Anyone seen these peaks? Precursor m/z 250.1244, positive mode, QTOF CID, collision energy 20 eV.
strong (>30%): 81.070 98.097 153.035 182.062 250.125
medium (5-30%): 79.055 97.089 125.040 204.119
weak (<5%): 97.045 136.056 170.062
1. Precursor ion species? [M+H]+
2. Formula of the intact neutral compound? C14H16FNO2
3. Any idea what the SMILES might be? CC12CC(CN1C(C(=O)O)c1ccc(F)cc1)C2
